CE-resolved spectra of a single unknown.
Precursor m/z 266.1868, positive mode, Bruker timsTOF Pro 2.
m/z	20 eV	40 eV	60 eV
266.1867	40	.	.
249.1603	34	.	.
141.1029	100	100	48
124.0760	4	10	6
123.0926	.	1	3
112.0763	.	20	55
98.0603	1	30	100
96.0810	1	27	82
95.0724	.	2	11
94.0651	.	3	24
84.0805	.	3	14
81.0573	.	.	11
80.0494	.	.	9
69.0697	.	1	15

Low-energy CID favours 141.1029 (C7H13N2O+), whereas high-energy CID favours 98.0603 (C5H8NO+).
Q: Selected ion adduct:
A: [M+H]+
Q: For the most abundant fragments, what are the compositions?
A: 249.1603 C14H21N2O2+, 141.1029 C7H13N2O+, 112.0763 C6H10NO+, 98.0603 C5H8NO+, 96.0810 C6H10N+, 95.0724 C6H9N+, 94.0651 C6H8N+, 84.0805 C5H10N+
Q: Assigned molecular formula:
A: C14H23N3O2
Q: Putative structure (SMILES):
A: C=CCN(CC=C)C(=O)CN1CCC(C(N)=O)CC1
